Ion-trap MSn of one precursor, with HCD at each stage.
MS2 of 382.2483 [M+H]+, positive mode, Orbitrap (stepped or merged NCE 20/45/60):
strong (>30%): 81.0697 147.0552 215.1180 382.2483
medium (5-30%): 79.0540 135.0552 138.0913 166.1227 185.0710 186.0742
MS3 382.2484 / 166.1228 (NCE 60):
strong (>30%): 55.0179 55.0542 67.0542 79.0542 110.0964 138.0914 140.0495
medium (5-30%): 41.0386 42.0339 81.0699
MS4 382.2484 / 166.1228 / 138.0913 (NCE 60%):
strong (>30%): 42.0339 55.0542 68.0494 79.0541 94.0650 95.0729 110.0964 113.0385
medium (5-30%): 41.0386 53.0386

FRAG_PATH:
C23H32N3O2+, minus C13H16N2O gives C10H16NO+, minus C2H4 gives C8H12NO+
Question: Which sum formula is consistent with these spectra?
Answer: C23H31N3O2
Question: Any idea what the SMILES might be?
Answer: C1CN(C(=O)C(=O)Nc2ccc(N3CC4CCC3C4)cc2)CCC1(C)C1CC1
